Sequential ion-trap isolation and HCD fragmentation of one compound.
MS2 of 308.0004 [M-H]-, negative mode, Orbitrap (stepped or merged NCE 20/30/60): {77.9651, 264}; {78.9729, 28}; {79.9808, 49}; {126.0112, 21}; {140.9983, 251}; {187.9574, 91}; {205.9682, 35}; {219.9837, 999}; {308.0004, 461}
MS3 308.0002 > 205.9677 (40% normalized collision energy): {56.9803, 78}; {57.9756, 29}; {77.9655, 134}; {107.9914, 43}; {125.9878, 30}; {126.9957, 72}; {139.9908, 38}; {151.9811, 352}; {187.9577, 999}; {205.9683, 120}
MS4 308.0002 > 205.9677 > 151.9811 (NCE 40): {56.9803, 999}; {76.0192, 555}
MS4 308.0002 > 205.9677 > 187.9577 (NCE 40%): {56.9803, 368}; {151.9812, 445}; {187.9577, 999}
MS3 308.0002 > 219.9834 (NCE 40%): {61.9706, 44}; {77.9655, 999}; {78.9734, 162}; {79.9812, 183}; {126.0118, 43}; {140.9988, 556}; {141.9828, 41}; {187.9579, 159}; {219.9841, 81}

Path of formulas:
C10H11ClNO6S- -(C4H6O3)-> C6H5ClNO3S- -(ClH3O)-> C6H2NO2S-
C10H11ClNO6S- -(C4H6O3)-> C6H5ClNO3S- -(H2O)-> C6H3ClNO2S-
C10H11ClNO6S- -(C3H4O3)-> C7H7ClNO3S-
{"formula": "C10H12ClNO6S", "smiles": "N(CC(O)C(=O)O)S(=O)(=O)c1ccc(Cl)cc1OC"}
